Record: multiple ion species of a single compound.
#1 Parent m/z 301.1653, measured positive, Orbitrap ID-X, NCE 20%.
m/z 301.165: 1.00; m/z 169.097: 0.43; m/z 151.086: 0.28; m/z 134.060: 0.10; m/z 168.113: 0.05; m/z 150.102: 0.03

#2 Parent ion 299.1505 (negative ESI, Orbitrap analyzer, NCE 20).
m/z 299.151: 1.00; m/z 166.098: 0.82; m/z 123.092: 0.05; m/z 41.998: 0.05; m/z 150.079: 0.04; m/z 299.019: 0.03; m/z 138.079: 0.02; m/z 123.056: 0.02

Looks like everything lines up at 300.1580 from 301.1653 as [M+H]+; 300.1578 from 299.1505 as [M-H]- neutral.
- Formula: C16H20N4O2
- Write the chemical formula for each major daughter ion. from the [M-H]- precursor, 166.098 C8H12N3O-; 150.079 C8H10N2O-; 123.092 C7H11N2-; 41.998 CNO-
- What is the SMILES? COc1ccc(C=NNC(=O)c2cc(C(C)(C)C)[nH]n2)cc1
